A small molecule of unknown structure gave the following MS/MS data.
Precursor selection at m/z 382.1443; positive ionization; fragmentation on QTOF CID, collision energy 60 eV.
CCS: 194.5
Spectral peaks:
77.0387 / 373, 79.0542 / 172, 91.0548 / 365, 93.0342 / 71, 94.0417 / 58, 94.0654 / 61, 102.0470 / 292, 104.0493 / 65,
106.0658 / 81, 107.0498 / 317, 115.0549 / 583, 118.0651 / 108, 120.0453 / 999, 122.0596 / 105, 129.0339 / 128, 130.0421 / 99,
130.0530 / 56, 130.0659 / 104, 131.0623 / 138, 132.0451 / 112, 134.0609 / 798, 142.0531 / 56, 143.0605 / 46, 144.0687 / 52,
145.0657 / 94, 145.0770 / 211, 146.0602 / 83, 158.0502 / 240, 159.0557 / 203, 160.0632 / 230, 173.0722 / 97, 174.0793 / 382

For [M+H]+ the neutral molecule weighs 382.1443 - 1.0073 = 381.1370.
Of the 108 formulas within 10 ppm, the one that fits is C17H23N3O5S (+3.1 ppm, RDBE 8).
Given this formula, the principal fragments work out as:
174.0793 C10H10N2O+, loss of C7H14NO4S
160.0632 C9H8N2O+, loss of C8H16NO4S
159.0557 C9H7N2O+, loss of C8H17NO4S
145.0770 C9H9N2+, loss of C8H15NO5S
107.0498 C7H7O+, loss of C10H17N3O4S
91.0548 C7H7+, loss of C10H17N3O5S
77.0387 C6H5+, loss of C11H19N3O5S; phenyl
Correct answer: c1nn(-c2ccccc2OC)cc1S(=O)(=O)NC(CC(C)CC)C(=O)O with formula C17H23N3O5S
